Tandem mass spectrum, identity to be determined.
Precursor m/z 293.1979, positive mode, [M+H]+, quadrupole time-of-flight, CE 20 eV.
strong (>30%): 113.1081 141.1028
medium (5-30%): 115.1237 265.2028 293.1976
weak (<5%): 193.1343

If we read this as [M+H]+, the neutral should be 293.1979 - 1.0073 = 292.1906 Da.
Filtering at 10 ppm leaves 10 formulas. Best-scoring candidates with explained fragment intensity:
C12H25FN4O3 -1.5 ppm, 97%
C15H24N4O2 +2.4 ppm, 100%
C8H21FN10O +7.7 ppm, 100%
Fragment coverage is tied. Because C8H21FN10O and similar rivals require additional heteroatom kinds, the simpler C15H24N4O2 is chosen (+2.4 ppm; RDBE 6).
Main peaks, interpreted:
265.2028 C14H25N4O+, loss of carbon monoxide (CO)
193.1343 C11H17N2O+, loss of C4H8N2O
141.1028 C7H13N2O+, loss of C8H12N2O
115.1237 C6H15N2+, loss of C9H10N2O2
113.1081 C6H13N2+, loss of C9H12N2O2
Fragment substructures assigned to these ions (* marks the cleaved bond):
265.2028 *NCCN(CC1CCOC1c1ccnn1C)C(*)CC
141.1028 *CN1CCNC(=O)C1CC
Pretty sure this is CCC1C(=O)NCCN1CC1CCOC1c1ccnn1C - formula checks out as C15H24N4O2.
